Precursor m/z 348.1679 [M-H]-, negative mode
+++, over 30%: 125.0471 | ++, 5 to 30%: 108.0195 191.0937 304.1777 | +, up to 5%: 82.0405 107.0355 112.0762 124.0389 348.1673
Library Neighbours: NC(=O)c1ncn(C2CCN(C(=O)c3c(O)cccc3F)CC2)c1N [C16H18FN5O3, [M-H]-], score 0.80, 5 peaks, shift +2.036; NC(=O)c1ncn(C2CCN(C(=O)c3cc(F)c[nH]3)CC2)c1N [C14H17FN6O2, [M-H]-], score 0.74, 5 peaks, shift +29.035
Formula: C16H23N5O4
Rdbe: 8
Smiles: CC1(C)CC1(C(=O)O)C(=O)N1CCC(n2cnc(C(N)=O)c2N)CC1
Instrument: Bruker timsTOF Pro 2
Collision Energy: stepped 20/40/60 eV
Ccs: 193.5
